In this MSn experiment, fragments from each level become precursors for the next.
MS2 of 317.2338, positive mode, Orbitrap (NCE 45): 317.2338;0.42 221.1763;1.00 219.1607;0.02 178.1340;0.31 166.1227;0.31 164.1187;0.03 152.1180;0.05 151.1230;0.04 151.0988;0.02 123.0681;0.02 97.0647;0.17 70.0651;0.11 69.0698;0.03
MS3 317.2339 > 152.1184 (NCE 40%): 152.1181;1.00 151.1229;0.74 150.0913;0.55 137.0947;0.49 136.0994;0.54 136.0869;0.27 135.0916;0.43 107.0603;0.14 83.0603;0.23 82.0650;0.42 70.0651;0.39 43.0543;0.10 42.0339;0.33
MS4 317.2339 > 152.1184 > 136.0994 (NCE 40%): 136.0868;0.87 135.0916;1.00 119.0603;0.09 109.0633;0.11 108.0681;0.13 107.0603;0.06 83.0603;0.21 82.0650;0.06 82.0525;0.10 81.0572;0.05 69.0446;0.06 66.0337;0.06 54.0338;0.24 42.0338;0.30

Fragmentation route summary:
C18H29N4O+ -(C10H15NO)-> C8H14N3+ -(H2N)-> C8H12N2+
adduct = [M+H]+
formula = C18H28N4O
smiles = Cc1cc(N2CCN(C(=O)C3CC3(C)C)CC2)nc(C(C)C)n1
